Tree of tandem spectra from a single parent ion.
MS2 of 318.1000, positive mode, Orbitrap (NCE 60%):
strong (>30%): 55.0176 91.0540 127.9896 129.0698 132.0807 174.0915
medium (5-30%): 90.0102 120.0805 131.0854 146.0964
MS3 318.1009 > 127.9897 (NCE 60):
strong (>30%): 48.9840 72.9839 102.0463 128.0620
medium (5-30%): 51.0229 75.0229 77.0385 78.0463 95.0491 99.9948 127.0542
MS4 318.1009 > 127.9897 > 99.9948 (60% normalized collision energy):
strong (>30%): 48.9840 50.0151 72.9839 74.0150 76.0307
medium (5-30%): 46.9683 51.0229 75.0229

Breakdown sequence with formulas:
C16H17ClN3O2+ -(C11H14N2O)-> C5H3ClNO+ -(CO)-> C4H3ClN+
Adduct	[M+H]+
Formula	C16H16ClN3O2
Smiles	O=C1CCC(NC(=O)c2cc(Cl)c[nH]2)C(c2ccccc2)N1
Name	rac-4-chloro-N-[(2R,3S)-6-oxo-2-phenylpiperidin-3-yl]-1H-pyrrole-2-carboxamide
